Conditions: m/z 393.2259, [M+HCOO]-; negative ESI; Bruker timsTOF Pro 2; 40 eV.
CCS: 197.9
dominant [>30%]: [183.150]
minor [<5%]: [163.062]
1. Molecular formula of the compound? C17H28N6O2
2. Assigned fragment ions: 183.150 C10H19N2O-
3. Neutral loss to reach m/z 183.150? C8H10N4O3
4. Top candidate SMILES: C(CNc1ncccn1)NC(=O)N1CCCC(CNC(=O)C(C)C)C1
5. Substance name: 3-[(2-methylpropanamido)methyl]-N-{2-[(pyrimidin-2-yl)amino]ethyl}piperidine-1-carboxamide
